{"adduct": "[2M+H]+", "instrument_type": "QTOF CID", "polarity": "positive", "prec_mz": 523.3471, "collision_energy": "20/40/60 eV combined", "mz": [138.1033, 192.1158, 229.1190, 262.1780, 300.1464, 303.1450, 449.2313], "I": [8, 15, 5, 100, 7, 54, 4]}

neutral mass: 261.1702
formula: C12H19N7
fragments: 262.1780 C12H20N7+, 229.1190 C11H13N6+
smiles: n1nc(CN2CCNCC2)cn1Cc1cnn(C)c1
